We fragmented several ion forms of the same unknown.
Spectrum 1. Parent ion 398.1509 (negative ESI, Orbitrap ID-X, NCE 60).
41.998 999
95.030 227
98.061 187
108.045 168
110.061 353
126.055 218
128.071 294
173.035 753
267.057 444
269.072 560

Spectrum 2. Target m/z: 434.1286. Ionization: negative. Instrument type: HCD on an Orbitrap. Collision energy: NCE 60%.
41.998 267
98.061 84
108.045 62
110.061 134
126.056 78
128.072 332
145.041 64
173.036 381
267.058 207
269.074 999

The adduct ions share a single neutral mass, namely 399.1582 from 398.1509 as [M-H]-, 399.1592 from 434.1286 as [M+Cl]-.
Q: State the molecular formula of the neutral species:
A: C21H22FN3O4
Q: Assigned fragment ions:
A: from the [M-H]- precursor, 173.035 C9H5N2O2-; 128.071 C6H10NO2-; 110.061 C6H8NO-; 95.030 C6H4F-; 41.998 CNO-
Q: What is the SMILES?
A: NC(=O)C1(CNC(=O)c2cccc(NC(=O)c3ccc(F)cc3)c2)CCOCC1
